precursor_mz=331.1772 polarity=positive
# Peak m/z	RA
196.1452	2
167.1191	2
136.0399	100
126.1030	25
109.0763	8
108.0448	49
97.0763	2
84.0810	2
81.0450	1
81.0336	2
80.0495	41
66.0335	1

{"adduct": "[M+H]+", "formula": "C17H22N4O3", "name": "6-methyl-3-{3-[5-(propan-2-yl)-1,2,4-oxadiazol-3-yl]piperidine-1-carbonyl}-1,2-dihydropyridin-2-one", "smiles": "Cc1ccc(C(=O)N2CCCC(c3noc(C(C)C)n3)C2)c(=O)[nH]1", "instrument": "Bruker timsTOF Pro 2", "collision_energy": "60 eV", "ccs": "176.6"}
